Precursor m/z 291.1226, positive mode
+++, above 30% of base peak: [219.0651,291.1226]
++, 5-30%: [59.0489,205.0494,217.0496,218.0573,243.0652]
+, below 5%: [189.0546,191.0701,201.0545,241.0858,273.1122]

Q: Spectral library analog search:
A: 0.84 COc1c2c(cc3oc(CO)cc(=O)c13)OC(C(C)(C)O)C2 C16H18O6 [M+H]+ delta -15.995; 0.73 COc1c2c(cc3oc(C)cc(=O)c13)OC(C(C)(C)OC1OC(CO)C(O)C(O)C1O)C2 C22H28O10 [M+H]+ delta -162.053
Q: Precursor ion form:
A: [M+H]+
Q: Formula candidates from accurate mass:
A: C16H18O5 (-0.3 ppm), C14H20F2O2S (+0.4 ppm), C9H18N6O3S (-2.7 ppm); 19 CHNOPSFCl formulas within 5 ppm
Q: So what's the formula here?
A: C16H18O5
Q: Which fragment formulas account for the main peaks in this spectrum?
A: 273.1122 C16H17O4+, 243.0652 C14H11O4+, 219.0651 C12H11O4+, 218.0573 C12H10O4+, 217.0496 C12H9O4+, 205.0494 C11H9O4+, 191.0701 C11H11O3+, 59.0489 C3H7O+
Q: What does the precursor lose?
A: H2O (water) to 273.1122
Q: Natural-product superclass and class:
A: Polyketides / Chromanes
Q: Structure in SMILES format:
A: COc1c2c(cc3oc(C)cc(=O)c13)OC(C(C)(C)O)C2
Q: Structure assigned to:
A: 5-O-Methylvisamminol
Q: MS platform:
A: Orbitrap ID-X
Q: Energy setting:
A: NCE 20/45/60 merged
